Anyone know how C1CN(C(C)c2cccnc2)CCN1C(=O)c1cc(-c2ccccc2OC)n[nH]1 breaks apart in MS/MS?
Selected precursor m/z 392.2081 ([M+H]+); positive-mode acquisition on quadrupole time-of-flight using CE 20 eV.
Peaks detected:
'106.0657': 0.08
'108.0813': 0.37
'201.0664': 0.08
'244.1089': 0.06
'285.1352': 0.17
'287.1506': 1.00
'392.2085': 0.32
Ion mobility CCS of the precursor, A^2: 197.8
